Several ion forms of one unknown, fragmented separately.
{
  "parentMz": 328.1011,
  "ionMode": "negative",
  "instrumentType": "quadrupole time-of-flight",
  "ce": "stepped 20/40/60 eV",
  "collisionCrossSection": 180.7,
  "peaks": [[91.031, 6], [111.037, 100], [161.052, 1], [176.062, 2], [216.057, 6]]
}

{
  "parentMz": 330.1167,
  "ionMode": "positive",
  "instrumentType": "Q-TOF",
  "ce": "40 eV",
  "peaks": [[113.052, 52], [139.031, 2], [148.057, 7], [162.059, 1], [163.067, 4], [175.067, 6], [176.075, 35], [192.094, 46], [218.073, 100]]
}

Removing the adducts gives 329.1084 from 328.1011 as [M-H]-, 329.1094 from 330.1167 as [M+H]+.
1. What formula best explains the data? C16H13F2N5O
2. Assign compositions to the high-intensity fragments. from the [M-H]- precursor, 111.037 C5H4FN2-, 91.031 C5H3N2-
3. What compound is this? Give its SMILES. O=C(NCc1ccc(-n2ccnc2)c(F)c1)Nc1ccncc1F
